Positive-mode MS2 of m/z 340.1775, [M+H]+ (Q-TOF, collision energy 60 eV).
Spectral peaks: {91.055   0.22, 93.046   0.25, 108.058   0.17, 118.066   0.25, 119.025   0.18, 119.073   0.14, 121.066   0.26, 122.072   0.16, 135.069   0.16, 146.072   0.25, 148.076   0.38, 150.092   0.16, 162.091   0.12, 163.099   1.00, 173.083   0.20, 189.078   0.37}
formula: C18H21N5O2
smiles: COc1cccc(CC(N)C(=O)Nc2cnc3c(c2)c(C)nn3C)c1
